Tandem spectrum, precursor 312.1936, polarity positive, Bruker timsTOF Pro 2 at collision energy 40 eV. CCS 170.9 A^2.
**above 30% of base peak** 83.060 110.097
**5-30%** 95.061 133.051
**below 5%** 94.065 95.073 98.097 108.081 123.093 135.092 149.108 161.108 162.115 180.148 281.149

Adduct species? [M+H]+
Based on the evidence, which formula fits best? C16H21N7
SMILES: CN1CCCC(CNc2nccnc2C#N)C1c1cncn1C
